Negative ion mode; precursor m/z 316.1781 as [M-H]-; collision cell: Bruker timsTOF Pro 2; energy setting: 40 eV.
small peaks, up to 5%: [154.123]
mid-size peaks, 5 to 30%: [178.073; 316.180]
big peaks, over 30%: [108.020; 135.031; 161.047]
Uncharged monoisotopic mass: 317.1852
Which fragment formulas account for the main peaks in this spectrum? 178.073 C7H8N5O-; 161.047 C7H5N4O-; 135.031 C5H3N4O-
Predicted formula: C16H23N5O2
Rings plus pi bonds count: 8
Substructures: amide
Propose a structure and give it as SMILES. CC(NC(=O)CC1CCCCC1C)c1nnc2c(=O)[nH]ccn12
